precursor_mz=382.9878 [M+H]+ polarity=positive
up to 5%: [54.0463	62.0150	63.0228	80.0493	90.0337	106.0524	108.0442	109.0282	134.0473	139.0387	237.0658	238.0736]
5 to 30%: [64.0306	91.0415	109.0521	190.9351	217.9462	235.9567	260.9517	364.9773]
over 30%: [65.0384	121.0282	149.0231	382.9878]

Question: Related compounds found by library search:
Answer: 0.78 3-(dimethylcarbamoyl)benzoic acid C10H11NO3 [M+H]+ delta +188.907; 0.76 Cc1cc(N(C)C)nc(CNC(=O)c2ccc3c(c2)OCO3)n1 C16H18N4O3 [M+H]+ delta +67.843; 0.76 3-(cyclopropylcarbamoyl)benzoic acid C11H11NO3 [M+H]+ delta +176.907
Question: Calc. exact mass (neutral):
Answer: 381.9814
Question: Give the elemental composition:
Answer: C14H11IN2O3
Question: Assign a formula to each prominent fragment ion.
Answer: 364.9773 C14H10IN2O2+; 149.0231 C8H5O3+; 121.0282 C7H5O2+; 91.0415 C6H5N+; 65.0384 C5H5+
Question: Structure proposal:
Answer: c1(C(=O)Nc2ccc(I)c(C)n2)ccc2c(c1)OCO2
Question: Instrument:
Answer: Orbitrap ID-X, MSn scans merged into one pseudo-MS2
Question: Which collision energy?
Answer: NCE 20/30/40/45/60 merged
